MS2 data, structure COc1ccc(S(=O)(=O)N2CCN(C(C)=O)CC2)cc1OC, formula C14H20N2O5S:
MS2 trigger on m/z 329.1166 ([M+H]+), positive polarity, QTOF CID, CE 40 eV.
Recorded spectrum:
77.039 <0.23> (C6H5+); 79.054 <0.13> (C6H7+); 85.076 <0.27> (C4H9N2+); 94.042 <0.15> (C6H6O+); 109.065 <0.13> (C7H9O+); 122.037 <0.18> (C7H6O2+); 125.060 <0.07> (C7H9O2+); 137.060 <1.00> (C8H9O2+); 153.055 <0.31>; 201.022 <0.08> (C8H9O4S+)
